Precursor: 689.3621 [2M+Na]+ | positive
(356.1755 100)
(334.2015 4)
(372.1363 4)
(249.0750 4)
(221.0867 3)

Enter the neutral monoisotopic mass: 333.1853. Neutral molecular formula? C18H24FN3O2. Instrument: Bruker timsTOF Pro 2. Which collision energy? 60 eV. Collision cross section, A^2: 239.9.
